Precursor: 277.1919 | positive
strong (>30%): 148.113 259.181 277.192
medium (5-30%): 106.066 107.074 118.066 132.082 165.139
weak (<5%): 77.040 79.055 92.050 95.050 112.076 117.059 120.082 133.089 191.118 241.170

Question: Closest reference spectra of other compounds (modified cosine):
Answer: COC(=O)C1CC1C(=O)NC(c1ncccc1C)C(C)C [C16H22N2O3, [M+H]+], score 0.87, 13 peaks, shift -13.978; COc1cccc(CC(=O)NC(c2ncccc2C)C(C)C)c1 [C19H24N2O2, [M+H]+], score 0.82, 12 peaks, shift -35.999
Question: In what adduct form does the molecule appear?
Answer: [M+H]+
Question: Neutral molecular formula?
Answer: C16H24N2O2
Question: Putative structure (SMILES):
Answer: Cc1cccnc1C(NC(=O)C1CC(C)(O)C1)C(C)C
Question: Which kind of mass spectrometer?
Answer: Bruker timsTOF Pro 2
Question: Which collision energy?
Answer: 20/40/60 eV combined
Question: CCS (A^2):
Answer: 165.7
